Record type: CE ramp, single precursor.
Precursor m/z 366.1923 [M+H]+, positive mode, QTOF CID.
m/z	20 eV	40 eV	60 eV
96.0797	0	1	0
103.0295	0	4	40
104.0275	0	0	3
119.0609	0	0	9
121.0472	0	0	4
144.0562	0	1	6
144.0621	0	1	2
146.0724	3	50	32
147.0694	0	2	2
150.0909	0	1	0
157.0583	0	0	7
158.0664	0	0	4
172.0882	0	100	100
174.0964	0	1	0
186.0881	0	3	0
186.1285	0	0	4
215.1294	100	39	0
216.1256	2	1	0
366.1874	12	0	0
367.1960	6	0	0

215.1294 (C12H15N4+) dominates at low energy and 172.0882 (C10H10N3+) at high energy.
formula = C20H23N5O2
smiles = C1CN(c2cc(C#N)ccn2)CCN1C(C)C(=O)Nc1ccccc1OC
